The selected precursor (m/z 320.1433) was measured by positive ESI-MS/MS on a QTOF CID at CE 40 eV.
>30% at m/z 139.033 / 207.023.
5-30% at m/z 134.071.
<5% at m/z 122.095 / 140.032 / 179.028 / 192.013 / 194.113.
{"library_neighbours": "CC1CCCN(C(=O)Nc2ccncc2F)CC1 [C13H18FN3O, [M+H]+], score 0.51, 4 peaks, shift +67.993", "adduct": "[M+H-H2O]+", "formula": "C16H23N3O3S", "fragments": "207.023 C9H7N2O2S+; 192.013 C9H6NO2S+; 179.028 C8H7N2OS+; 139.033 C6H7N2S+", "smiles": "CCC(C)C(C)(O)CNC(=O)c1cnc2sc(C)c(C)n2c1=O"}
